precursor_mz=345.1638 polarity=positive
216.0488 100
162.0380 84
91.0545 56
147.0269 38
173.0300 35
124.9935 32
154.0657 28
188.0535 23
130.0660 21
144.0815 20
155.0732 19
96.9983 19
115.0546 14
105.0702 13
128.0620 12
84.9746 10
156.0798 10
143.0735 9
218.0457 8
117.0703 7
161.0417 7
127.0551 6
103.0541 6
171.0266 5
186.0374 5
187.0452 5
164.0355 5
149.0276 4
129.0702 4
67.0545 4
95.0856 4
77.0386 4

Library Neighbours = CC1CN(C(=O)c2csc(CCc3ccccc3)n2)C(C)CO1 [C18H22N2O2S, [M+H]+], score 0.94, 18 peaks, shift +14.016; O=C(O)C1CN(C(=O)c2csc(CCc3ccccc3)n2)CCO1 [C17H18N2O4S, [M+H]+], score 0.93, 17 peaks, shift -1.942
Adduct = [M+H]+
Formula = C19H24N2O2S
Precursor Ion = C19H25N2O2S+
Fragments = 216.0488 C12H10NOS+, 188.0535 C11H10NS+, 171.0266 C11H7S+, 124.9935 C5H3NOS+, 105.0702 C8H9+, 103.0541 C8H7+, 96.9983 C4H3NS+, 91.0545 C7H7+
Smiles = CCC(NC(=O)c1csc(CCc2ccccc2)n1)C1CCOC1
Instrument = Bruker timsTOF Pro 2
Collision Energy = 60 eV
Ccs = 180.7
